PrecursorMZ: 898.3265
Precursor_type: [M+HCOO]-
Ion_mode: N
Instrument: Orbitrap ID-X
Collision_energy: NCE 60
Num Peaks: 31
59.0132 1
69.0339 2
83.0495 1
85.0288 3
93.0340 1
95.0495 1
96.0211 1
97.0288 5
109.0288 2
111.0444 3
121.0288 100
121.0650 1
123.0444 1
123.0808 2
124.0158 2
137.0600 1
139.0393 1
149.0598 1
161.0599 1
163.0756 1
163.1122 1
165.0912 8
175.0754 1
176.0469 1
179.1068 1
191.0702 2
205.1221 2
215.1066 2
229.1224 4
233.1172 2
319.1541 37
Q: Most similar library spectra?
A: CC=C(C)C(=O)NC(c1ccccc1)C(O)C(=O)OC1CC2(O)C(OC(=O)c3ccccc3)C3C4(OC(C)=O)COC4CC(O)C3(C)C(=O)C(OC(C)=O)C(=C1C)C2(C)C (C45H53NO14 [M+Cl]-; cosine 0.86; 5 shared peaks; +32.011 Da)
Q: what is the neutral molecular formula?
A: C47H51NO14
Q: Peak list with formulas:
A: 319.1541 C18H23O5-; 165.0912 C10H13O2-; 121.0288 C7H5O2-; 111.0444 C6H7O2-; 97.0288 C5H5O2-; 85.0288 C4H5O2-
Q: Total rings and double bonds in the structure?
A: 23
Q: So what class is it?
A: Lipids and lipid-like molecules > Prenol lipids > Diterpenoids
Q: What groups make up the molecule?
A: ester; amide; ketone; alcohol; benzene ring
Q: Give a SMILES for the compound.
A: CC(=O)OC1C(=O)C2(C)C(O)CC3OCC3(OC(C)=O)C2C(OC(=O)c2ccccc2)C2(O)CC(OC(=O)C(O)C(NC(=O)c3ccccc3)c3ccccc3)C(C)=C1C2(C)C
Q: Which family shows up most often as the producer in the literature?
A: Taxaceae
